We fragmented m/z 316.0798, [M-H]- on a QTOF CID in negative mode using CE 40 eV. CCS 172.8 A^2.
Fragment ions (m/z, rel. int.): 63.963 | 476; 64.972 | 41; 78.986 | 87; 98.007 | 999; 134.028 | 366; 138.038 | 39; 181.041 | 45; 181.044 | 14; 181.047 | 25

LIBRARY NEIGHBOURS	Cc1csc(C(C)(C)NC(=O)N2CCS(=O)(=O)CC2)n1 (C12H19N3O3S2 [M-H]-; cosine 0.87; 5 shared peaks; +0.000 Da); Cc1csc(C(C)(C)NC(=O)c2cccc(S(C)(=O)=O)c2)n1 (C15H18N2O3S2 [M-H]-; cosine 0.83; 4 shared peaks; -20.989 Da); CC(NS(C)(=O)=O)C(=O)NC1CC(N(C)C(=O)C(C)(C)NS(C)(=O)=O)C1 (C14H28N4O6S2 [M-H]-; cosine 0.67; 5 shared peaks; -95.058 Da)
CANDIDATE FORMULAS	C12H19N3O3S2 (+0.9 ppm), C9H15ClF3N5O2 (+1.4 ppm), C17H13F2NO3 (+2.3 ppm), C9H20FN3O4S2 (-2.7 ppm); 58 CHNOPSFCl formulas within 10 ppm
FORMULA	C12H19N3O3S2
GROUPS	sulfone, urea, thiazole
SMILES	CCC(NC(=O)N1CCS(=O)(=O)CC1)c1nc(C)cs1
